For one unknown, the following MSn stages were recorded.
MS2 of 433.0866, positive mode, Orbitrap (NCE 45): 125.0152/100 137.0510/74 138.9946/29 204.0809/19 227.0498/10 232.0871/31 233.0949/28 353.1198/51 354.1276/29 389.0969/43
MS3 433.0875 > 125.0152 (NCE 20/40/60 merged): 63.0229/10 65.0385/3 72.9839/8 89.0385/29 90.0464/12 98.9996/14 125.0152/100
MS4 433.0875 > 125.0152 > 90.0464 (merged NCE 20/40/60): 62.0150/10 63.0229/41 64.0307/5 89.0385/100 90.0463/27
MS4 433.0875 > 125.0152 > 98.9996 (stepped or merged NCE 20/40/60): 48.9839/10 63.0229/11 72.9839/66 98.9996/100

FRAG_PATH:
C23H15ClFN4O2+ -(C16H9FN4O2)-> C7H6Cl+ -(Cl)-> C7H6+
C23H15ClFN4O2+ -(C16H9FN4O2)-> C7H6Cl+ -(C2H2)-> C5H4Cl+
Q: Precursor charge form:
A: [M+H]+
Q: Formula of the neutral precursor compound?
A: C23H14ClFN4O2
Q: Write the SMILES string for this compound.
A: O=C(Cn1c(=O)n2nc(-c3cccc(F)c3)nc2c2ccccc21)c1cccc(Cl)c1
